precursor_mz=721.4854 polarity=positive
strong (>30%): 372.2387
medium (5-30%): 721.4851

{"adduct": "[2M+Na]+", "formula": "C18H31N5O2", "instrument": "Bruker timsTOF Pro 2", "collision_energy": "20 eV", "ccs": "265.8"}
